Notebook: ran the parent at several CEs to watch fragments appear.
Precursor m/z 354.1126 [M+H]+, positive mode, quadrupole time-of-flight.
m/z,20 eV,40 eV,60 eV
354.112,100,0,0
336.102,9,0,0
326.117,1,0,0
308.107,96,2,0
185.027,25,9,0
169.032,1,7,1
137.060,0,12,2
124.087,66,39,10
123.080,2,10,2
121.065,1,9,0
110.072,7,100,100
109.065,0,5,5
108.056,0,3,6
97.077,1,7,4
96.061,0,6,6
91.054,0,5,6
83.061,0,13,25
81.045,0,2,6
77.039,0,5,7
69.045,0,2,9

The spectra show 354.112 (C15H20N3O5S+) as the strongest signal at low energy, with 110.072 (C5H8N3+) taking its place at high energy.
{"fragments": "308.107 C14H18N3O3S+, 185.027 C8H9O3S+, 137.060 C8H9O2+, 124.087 C6H10N3+, 110.072 C5H8N3+, 83.061 C4H7N2+", "formula": "C15H19N3O5S", "smiles": "CCN(c1cnn(C)c1)S(=O)(=O)c1ccc(OC)c(CC(=O)O)c1", "name": "2-{5-[ethyl(1-methyl-1H-pyrazol-4-yl)sulfamoyl]-2-methoxyphenyl}acetic acid"}
